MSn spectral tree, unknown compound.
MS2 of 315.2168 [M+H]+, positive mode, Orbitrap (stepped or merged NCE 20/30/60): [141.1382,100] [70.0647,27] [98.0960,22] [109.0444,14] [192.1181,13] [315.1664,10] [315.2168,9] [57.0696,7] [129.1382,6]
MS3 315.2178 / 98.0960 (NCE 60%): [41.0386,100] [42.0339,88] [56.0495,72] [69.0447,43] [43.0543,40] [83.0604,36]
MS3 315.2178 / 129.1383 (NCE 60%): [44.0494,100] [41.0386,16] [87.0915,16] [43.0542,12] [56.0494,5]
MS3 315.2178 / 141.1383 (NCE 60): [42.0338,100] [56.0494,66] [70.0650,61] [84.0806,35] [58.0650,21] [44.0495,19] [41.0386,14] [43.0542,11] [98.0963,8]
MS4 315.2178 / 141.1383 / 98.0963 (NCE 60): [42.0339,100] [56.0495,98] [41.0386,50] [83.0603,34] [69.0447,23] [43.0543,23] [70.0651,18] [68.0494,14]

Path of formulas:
C18H27N4O+, minus C12H15N3O gives C6H12N+
C18H27N4O+, minus C11H10N2O gives C7H17N2+
C18H27N4O+, minus C10H10N2O gives C8H17N2+, minus C2H5N gives C6H12N+
Best-fit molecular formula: C18H26N4O. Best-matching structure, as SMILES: Cc1ccc(-c2noc(CCN3CCN(C(C)C)CC3)n2)cc1. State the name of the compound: 1-{2-[3-(4-methylphenyl)-1,2,4-oxadiazol-5-yl]ethyl}-4-(propan-2-yl)piperazine.
